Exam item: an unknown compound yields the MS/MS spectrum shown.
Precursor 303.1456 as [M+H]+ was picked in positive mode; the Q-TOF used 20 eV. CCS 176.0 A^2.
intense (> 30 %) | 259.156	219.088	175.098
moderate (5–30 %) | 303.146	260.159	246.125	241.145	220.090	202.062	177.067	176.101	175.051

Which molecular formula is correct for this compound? C15H18N4O3
Structural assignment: c12cc(NCc3noc(CCCC)n3)ccc1oc(=O)n2C
Which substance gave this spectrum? 5-{[(5-butyl-1,2,4-oxadiazol-3-yl)methyl]amino}-3-methyl-2,3-dihydro-1,3-benzoxazol-2-one
